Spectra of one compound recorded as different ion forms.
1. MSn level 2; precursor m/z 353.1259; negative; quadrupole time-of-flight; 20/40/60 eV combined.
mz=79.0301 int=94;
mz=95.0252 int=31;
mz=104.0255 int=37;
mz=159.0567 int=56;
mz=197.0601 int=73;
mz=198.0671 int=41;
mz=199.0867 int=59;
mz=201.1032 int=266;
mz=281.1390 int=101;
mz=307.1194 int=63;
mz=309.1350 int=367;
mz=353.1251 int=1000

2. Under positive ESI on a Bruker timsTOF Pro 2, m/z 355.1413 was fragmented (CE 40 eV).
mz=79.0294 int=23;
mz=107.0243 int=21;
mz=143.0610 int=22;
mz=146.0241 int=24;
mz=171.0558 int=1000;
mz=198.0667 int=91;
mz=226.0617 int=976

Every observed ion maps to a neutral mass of 354.1332 from 353.1259 as [M-H]-, 354.1340 from 355.1413 as [M+H]+.
Formula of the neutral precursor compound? C18H18N4O4
Interpreted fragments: from the [M+H]+ precursor, 226.0617 C12H8N3O2+; 198.0667 C11H8N3O+; 171.0558 C10H7N2O+
What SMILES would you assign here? C1CCCN(C(=O)c2cccc(NC(=O)c3cnccn3)c2)C1C(=O)O
Give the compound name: 1-[3-(pyrazine-2-amido)benzoyl]piperidine-2-carboxylic acid
